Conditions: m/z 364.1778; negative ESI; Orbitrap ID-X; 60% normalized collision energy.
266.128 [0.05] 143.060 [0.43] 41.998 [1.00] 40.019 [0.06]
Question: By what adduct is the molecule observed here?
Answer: [M-H]-
Question: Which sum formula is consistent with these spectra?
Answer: C20H23N5O2
Question: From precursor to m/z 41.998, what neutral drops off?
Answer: C19H22N4O
Question: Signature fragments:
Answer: 41.998 = cyanate
Question: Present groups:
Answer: amide, benzene ring, pyrazole
Question: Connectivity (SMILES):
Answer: [nH]1nc(-c2ccccc2)cc1C(=O)NC1(c2nc(CC)no2)CCCCC1
Question: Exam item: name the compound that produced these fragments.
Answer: N-[1-(3-ETHYL-1,2,4-OXADIAZOL-5-YL)CYCLOHEXYL]-3-PHENYL-1H-PYRAZOLE-5-CARBOXAMIDE
